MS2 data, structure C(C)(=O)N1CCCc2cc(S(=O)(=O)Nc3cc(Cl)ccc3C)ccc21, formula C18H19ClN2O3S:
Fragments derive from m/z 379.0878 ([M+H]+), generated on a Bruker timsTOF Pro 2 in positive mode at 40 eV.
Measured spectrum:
118.066	4	C8H8N+
132.082	43	C9H10N+
133.089	100	C9H11N+
140.027	10	C7H7ClN+
141.035	8	C10H5O+
148.076	55	C9H10NO+
174.092	96	C11H12NO+
175.100	99
180.049	4	C9H10NOS+
190.087	4
197.051	2
238.054	4	C11H12NO3S+
